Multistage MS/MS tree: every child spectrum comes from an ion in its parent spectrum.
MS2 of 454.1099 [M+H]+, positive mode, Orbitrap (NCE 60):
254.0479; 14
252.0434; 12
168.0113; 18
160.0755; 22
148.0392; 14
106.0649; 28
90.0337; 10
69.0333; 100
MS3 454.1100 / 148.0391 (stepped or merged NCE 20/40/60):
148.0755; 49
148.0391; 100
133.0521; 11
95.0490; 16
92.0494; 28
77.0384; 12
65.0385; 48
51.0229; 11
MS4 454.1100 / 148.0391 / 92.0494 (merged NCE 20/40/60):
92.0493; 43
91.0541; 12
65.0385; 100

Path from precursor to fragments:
C19H24N3O6S2+, minus C11H18N2O4S2 gives C8H6NO2+, minus C2O2 gives C6H6N+
Q: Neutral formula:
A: C19H23N3O6S2
Q: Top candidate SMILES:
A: COc1ccc(N2C(=O)C(C)CS2(=O)=O)cc1S(=O)(=O)N(C)CCc1ccncc1
